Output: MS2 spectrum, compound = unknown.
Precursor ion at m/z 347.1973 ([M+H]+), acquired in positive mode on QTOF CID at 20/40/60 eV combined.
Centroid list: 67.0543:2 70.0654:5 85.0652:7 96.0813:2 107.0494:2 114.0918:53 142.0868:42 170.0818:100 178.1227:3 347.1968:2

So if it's [M+H]+, the molecule itself is 347.1973 - 1.0073 = 346.1900 Da.
For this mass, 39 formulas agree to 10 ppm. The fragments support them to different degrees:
C12H26N8O2S +0.2 ppm, 100%
C19H26N2O4 +2.2 ppm, 100%
C15H22N8O2 +10.0 ppm, 100%
NOTE: C19H26N2O4 and C15H22N8O2 tie on coverage -> reporting C19H26N2O4 (+2.2 ppm, RDBE 8)
How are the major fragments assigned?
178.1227 C11H16NO+, loss of C8H11NO3
170.0818 C8H12NO3+, loss of C11H15NO
142.0868 C7H12NO2+, loss of C12H15NO2
114.0918 C6H12NO+, loss of C13H15NO3
85.0652 C5H9O+, loss of C14H18N2O3
70.0654 C4H8N+, loss of C15H19NO4
Fragment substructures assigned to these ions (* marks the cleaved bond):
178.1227 *N1Cc2ccccc2OC(C)(C)C1
170.0818 *C(=O)CN1CCCCC(O)C1=O
142.0868 *CN1CCCCC(O)C1=O
85.0652 *CCCCC(*)O
Answer: C19H26N2O4, CC1(C)CN(C(=O)CN2CCCCC(O)C2=O)Cc2ccccc2O1
